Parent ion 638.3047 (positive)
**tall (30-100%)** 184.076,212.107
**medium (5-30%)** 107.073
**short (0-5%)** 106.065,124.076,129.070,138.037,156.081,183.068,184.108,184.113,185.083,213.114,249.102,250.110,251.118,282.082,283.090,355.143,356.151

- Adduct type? [M+H]+
- exact_mass_neutral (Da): 637.2974
- Formula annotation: C38H43N3O4S
- Key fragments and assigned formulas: 212.107 C14H14NO+; 184.076 C12H10NO+; 107.073 C7H9N+
- Which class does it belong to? Pyridines and derivatives / Phenylpyridines
- Suggested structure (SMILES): CCOc1ccc(-c2ccc(Cn3c(CC(C)(C)C(=O)O)c(SC(C)(C)C)c4cc(OCc5ccc(C)cn5)ccc43)cc2)cn1
- Common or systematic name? Fiboflapon
- Instrument: Orbitrap ID-X
- Which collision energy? NCE 60
